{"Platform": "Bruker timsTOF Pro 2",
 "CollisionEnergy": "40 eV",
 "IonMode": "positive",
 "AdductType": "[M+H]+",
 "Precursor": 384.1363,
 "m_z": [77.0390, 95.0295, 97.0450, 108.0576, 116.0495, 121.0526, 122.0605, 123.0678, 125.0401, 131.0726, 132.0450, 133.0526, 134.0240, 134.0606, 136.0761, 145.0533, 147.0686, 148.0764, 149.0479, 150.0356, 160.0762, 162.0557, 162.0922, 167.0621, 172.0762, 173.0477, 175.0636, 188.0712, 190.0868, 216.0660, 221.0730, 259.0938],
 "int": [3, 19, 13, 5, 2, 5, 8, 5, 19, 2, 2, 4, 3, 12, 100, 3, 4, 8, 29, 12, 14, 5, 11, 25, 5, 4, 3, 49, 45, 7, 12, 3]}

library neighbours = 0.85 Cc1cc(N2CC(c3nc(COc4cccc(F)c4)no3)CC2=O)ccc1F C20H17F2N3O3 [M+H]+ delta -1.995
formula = C20H18FN3O4
fragments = 190.0868 C11H12NO2+, 167.0621 C8H8FN2O+, 136.0761 C8H10NO+
groups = lactam; methoxy; benzene ring; aryl fluoride
smiles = c1cc(OC)ccc1N1CC(c2nc(COc3cccc(F)c3)no2)CC1=O
